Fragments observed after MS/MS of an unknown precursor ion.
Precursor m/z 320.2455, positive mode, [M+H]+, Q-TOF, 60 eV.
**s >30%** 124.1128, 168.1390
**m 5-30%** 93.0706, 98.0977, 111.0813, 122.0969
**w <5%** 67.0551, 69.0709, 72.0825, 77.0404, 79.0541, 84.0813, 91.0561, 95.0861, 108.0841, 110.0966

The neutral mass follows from [M+H]+ as 320.2455 - 1.0073 = 319.2382 Da.
10 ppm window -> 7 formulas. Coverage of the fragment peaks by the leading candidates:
C14H30FN5O2 -0.4 ppm, 95%
C15H34N3O2P -2.0 ppm, 88%
C17H29N5O +3.2 ppm, 99%
C17H37NS2 +4.6 ppm, 12%
C14H33N5OS -7.4 ppm, 92%
With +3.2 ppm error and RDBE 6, C17H29N5O fits the fragments better than the alternatives.
Proposed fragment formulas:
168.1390 C10H18NO+, loss of C7H12N4
124.1128 C8H14N+, loss of C9H16N4O
111.0813 C7H11O+, loss of C10H19N5
98.0977 C6H12N+, loss of C11H18N4O
93.0706 C7H9+, loss of C10H21N5O
Candidate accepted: C1CCCCC1n1nnnc1C(C)N1CCC2OCCCC2C1, C17H29N5O.
